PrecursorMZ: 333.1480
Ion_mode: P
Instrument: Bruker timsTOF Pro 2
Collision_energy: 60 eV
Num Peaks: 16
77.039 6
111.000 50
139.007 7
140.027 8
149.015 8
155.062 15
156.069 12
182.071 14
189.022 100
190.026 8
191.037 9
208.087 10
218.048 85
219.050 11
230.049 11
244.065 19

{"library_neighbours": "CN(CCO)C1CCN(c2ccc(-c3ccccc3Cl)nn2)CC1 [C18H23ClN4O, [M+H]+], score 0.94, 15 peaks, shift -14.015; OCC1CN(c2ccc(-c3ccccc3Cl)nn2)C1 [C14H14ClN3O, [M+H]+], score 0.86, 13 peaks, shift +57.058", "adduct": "[M+H]+", "candidate_formulas": "C17H21ClN4O (+1.0 ppm), C16H21N4O2P (+1.5 ppm), C11H25FN2O6S (-3.0 ppm), C8H22F2N8S2 (+9.1 ppm); 60 CHNOPSFCl formulas within 10 ppm", "formula": "C17H21ClN4O", "fragments": "218.048 C11H9ClN3+; 189.022 C10H6ClN2+; 111.000 C6H4Cl+", "smiles": "OCCNC1CCN(c2ccc(-c3ccccc3Cl)nn2)CC1"}
